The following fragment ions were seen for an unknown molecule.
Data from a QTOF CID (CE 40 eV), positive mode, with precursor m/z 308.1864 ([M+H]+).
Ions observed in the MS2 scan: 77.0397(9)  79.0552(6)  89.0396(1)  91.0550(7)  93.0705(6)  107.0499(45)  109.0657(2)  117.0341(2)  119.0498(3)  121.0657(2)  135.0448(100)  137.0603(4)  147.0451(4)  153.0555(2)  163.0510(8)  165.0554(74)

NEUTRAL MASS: 307.1784
PRECURSOR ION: C17H26NO4+
FRAGMENTS: 165.0554 C9H9O3+, 135.0448 C8H7O2+, 107.0499 C7H7O+, 91.0550 C7H7+, 77.0397 C6H5+
DIAGNOSTIC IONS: 135.0448 = methylenedioxybenzyl or methoxybenzoyl, 91.0550 = benzyl/tropylium, 77.0397 = phenyl
FORMULA: C17H25NO4
RDBE: 6
GROUPS: carboxylic acid; methoxy; tertiary amine; benzene ring
SMILES: COc1ccc(C(=O)O)cc1CN1CCCOC(C(C)C)C1
